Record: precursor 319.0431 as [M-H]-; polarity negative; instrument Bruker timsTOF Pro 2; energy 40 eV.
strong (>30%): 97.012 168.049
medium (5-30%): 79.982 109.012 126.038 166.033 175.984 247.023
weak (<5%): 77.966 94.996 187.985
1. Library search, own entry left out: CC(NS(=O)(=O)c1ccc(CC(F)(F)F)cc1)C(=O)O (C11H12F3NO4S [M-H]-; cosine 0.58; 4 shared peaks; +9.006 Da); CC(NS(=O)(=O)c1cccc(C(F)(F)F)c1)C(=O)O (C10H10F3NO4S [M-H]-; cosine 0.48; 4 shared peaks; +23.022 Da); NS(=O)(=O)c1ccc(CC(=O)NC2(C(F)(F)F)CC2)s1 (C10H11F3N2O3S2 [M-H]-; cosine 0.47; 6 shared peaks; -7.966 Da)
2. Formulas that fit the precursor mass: C11H16N2O5S2 (+1.0 ppm), C11H19ClF2O2S2 (+6.5 ppm), C14H10ClFN4O2 (+8.6 ppm), C10H9N8O3P (-9.8 ppm); 94 CHNOPSFCl formulas within 10 ppm
3. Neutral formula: C11H16N2O5S2
4. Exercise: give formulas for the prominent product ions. 175.984 C5H6NO2S2-; 168.049 C8H10NOS-; 97.012 C5H5S-
5. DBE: 5
6. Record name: (2S)-2-[5-(2-acetamidoethyl)thiophene-2-sulfonamido]propanoic acid
7. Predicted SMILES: CC(=O)NCCc1ccc(S(=O)(=O)NC(C)C(=O)O)s1
